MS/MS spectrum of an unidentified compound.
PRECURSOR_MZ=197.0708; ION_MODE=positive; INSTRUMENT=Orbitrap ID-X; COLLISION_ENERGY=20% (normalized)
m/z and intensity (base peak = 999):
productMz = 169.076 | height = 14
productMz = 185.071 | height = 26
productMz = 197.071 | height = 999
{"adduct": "[M+H]+", "neutral_mass": "196.0637", "precursor_ion": "C12H9N2O+", "formula": "C12H8N2O", "smiles": "c1cc2c([nH]c3ccccc32)c(C=O)n1", "name": "9H-pyrido[3,4-b]indole-1-carbaldehyde"}
